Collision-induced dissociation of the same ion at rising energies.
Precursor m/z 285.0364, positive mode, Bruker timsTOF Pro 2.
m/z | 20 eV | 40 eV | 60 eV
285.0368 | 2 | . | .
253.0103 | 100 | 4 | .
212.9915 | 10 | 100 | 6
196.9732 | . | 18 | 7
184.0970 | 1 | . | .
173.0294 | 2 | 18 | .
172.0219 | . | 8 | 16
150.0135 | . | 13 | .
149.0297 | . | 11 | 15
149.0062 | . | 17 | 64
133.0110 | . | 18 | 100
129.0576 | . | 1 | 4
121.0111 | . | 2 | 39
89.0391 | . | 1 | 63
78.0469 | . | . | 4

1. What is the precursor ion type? [M+H]+
2. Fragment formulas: 253.0103 C10H9N2O2S2+, 172.0219 C10H6NS+
3. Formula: C11H12N2O3S2
4. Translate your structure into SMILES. c1(-c2csc(COC)n2)ccc(S(N)(=O)=O)cc1
